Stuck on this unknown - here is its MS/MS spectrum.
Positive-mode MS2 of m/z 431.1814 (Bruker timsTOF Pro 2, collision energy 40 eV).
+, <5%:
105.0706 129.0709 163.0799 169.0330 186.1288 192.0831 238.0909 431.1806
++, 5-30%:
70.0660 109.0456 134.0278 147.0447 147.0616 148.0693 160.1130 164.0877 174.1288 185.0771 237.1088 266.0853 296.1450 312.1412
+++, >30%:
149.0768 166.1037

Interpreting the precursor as [M+H]+ gives M = 431.1814 - 1.0073, i.e. 430.1741 Da.
Formula: C23H27FN2O3S, +3.4 ppm, RDBE 11 (one of 172 candidates at 10 ppm).
Formulas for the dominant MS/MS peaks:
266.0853 C13H16NO3S+, loss of C10H12FN
166.1037 C10H13FN+, loss of C13H15NO3S
149.0768 C10H10F+, loss of C13H18N2O3S
134.0278 C4H8NO2S+, loss of C19H20FNO
109.0456 C7H6F+, loss of C16H22N2O3S; fluorobenzyl
Fragment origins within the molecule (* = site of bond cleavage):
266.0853 *C(=O)CCc1ccc(S(=O)(=O)N2CCCC2)cc1
166.1037 *N1CCCC1c1ccc(F)cc1
149.0768 *CCCC(*)c1ccc(F)cc1
134.0278 *S(=O)(=O)N1CCCC1
Output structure O=C(CCc1ccc(S(=O)(=O)N2CCCC2)cc1)N1CCCC1c1ccc(F)cc1, formula C23H27FN2O3S.
